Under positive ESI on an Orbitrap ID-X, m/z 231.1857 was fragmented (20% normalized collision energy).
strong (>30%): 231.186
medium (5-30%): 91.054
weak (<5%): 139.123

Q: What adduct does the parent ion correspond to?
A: [M+H]+
Q: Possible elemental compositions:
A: C15H22N2 (+0.5 ppm), C12H23FN2O (-4.4 ppm)
Q: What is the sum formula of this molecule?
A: C15H22N2
Q: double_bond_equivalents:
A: 6
Q: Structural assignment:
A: c1ccc(CN2CCC3(CCNC3)CC2)cc1
Q: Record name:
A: 8-benzyl-2,8-diazaspiro[4.5]decane
